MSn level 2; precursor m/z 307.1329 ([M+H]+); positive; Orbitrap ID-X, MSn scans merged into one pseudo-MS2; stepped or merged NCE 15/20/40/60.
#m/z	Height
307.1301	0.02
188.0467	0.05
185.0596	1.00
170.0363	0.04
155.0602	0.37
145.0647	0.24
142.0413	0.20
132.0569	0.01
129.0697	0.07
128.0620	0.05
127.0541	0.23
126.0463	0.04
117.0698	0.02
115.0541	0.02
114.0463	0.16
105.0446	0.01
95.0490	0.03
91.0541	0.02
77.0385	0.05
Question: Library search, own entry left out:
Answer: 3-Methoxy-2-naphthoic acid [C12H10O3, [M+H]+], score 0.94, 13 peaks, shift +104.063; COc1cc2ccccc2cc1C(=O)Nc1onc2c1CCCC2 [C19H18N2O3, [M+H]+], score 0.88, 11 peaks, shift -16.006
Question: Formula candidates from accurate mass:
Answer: C20H18O3 (+0.1 ppm), C12H22N2O5S (+2.2 ppm), C7H17F3N6O4 (-2.3 ppm), C15H19ClN4O (+2.9 ppm); 21 CHNOPSFCl formulas within 5 ppm
Question: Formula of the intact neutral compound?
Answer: C20H18O3
Question: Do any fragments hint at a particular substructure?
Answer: 77.0385 = phenyl
Question: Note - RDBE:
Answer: 12
Question: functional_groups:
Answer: ester; methoxy; benzene ring
Question: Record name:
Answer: 3,4-dimethylphenyl 3-methoxy-2-naphthoate
Question: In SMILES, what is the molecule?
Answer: O=C(Oc1ccc(C)c(C)c1)c1cc2ccccc2cc1OC
